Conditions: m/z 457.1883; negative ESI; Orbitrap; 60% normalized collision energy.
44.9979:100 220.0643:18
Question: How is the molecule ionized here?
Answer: [M+HCOO]-
Question: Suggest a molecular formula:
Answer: C25H24N4O2
Question: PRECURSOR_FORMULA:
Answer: C26H25N4O4-
Question: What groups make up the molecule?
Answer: amide; benzene ring; pyridine
Question: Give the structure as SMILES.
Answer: CC(C)Cn1c(=O)c(-c2ccc(C(=O)NCc3ccncc3)cc2)nc2ccccc21
Question: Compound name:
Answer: 4-[4-(2-METHYLPROPYL)-3-OXO-3,4-DIHYDROQUINOXALIN-2-YL]-N-[(PYRIDIN-4-YL)METHYL]BENZAMIDE
